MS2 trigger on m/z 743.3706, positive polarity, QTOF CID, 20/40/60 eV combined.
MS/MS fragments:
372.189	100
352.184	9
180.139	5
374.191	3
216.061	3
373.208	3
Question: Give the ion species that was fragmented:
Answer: [2M+H]+
Question: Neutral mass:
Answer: 371.1821
Question: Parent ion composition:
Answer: C36H49F6N6O4+
Question: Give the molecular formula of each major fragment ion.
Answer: 372.189 C18H25F3N3O2+, 180.139 C11H18NO+
Question: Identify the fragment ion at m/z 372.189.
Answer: C18H25F3N3O2+
Question: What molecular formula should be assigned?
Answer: C18H24F3N3O2
Question: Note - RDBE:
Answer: 7
Question: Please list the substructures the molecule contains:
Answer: methoxy, urea, pyridine, pyrrolidine, trifluoromethyl
Question: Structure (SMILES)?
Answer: COc1ccc(NC(=O)N2CCCC2C2CCCCC2)c(C(F)(F)F)n1
Question: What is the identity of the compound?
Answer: 2-cyclohexyl-N-[6-methoxy-2-(trifluoromethyl)pyridin-3-yl]pyrrolidine-1-carboxamide
